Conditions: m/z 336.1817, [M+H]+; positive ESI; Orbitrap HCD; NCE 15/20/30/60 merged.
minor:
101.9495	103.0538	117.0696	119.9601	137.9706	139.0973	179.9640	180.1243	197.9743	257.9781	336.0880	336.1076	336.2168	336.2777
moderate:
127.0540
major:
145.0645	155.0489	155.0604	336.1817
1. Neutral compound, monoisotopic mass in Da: 335.1746
2. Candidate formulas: C19H21N5O (-0.6 ppm), C11H23ClFN9 (-1.4 ppm), C16H30FNOS2 (-2.6 ppm), C16H22FN5O2 (-4.0 ppm), C16H27F2NO2S (+4.1 ppm); 13 CHNOPSFCl formulas within 5 ppm
3. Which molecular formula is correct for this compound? C19H21N5O
4. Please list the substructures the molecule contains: amide, benzene ring, piperazine
5. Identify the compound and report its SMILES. Cc1nnc(N2CCN(C(=O)c3cccc4ccccc34)CC2)n1C
